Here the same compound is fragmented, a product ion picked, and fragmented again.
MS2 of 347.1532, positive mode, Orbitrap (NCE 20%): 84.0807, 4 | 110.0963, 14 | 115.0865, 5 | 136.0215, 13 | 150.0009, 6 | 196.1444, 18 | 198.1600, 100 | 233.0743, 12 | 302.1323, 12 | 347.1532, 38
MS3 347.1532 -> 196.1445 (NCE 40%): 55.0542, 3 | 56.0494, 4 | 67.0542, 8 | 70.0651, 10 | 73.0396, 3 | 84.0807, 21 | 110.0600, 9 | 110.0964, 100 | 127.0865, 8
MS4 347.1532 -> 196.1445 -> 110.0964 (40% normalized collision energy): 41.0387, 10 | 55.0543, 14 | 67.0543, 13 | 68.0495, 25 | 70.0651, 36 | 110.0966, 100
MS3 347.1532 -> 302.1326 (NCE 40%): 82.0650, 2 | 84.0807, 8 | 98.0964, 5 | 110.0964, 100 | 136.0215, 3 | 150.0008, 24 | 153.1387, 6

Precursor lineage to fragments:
C17H23N4O2S+ -(C7H5NOS)-> C10H18N3O+ -(C3H6N2O)-> C7H12N+
C17H23N4O2S+ -(CH3NO)-> C16H20N3OS+
{"adduct": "[M+H]+", "formula": "C17H22N4O2S", "smiles": "NC(=O)C1CCCN1C1CCN(C(=O)c2cc3ccsc3[nH]2)CC1"}
